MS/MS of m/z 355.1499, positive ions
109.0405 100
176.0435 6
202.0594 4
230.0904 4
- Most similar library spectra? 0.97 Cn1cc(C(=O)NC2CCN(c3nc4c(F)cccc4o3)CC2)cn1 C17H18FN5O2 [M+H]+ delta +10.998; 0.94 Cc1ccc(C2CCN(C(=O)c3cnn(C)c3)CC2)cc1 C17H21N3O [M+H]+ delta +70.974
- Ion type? [M+H]+
- What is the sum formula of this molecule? C15H17F3N6O
- Peak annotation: 230.0904 C10H11F3N3+; 202.0594 C8H7F3N3+; 176.0435 C6H5F3N3+; 109.0405 C5H5N2O+
- Compound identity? 1-methyl-N-{1-[4-(trifluoromethyl)pyrimidin-2-yl]piperidin-4-yl}-1H-pyrazole-4-carboxamide
- Proposed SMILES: C1CN(c2nccc(C(F)(F)F)n2)CCC1NC(=O)c1cnn(C)c1
- Which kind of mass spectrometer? Bruker timsTOF Pro 2
- CE: 40 eV
- Collision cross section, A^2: 181.2
